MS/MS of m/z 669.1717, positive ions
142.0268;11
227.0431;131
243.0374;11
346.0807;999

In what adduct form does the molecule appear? [2M+Na]+. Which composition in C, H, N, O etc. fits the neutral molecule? C17H13N3O4. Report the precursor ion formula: C34H26N6NaO8+. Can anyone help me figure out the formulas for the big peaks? 346.0807 C17H13N3NaO4+. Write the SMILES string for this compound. O=C(Nc1nonc1-c1ccccc1)C1COc2ccccc2O1. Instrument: Bruker timsTOF Pro 2. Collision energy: 40 eV. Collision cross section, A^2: 252.2.
